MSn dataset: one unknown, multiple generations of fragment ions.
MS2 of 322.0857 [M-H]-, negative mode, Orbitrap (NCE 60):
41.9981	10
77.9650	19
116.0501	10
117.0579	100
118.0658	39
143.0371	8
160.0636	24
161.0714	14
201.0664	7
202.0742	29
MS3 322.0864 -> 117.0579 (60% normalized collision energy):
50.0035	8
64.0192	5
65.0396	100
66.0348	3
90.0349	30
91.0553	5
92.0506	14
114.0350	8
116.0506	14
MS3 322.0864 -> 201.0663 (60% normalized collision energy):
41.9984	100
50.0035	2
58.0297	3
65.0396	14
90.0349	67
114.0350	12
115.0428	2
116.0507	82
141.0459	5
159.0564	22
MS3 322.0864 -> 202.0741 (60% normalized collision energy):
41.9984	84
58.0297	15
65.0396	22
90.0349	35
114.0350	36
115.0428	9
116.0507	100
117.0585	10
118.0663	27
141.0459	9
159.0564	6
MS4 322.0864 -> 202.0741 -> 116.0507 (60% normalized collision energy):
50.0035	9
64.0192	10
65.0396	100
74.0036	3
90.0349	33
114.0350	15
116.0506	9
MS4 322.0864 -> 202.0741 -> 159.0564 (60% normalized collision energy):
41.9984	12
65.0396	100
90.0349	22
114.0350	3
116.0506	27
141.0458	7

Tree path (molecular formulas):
C14H16N3O4S- -(C6H9N2O4S)-> C8H7N-
C14H16N3O4S- -(C3H7NO2S)-> C11H9N2O2-
C14H16N3O4S- -(C3H6NO2S)-> C11H10N2O2- -(C3H4NO2)-> C8H6N-
C14H16N3O4S- -(C3H6NO2S)-> C11H10N2O2- -(C2H3O)-> C9H7N2O-
What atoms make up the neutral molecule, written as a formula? C14H17N3O4S
Inferred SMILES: C1(=O)CC(c2ccc(NS(=O)(=O)N3CCC3)cc2)CC(=O)N1
